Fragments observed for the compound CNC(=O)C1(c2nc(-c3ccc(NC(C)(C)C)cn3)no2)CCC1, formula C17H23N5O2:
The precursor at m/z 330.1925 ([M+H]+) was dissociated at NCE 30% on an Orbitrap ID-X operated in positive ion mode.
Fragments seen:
	112.075	17 [C6H10NO+]
	135.066	5 [C6H7N4+]
	140.070	4
	191.129	100 [C10H15N4+]
